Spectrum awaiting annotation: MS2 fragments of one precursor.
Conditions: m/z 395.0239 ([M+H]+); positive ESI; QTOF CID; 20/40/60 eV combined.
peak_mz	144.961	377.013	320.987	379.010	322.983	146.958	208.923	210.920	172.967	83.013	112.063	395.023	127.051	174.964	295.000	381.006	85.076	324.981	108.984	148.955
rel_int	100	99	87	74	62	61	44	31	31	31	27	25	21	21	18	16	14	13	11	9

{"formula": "C14H16Cl2N2O5S", "smiles": "CC(C(=O)O)C(=O)N1CCN(S(=O)(=O)c2cc(Cl)ccc2Cl)CC1"}
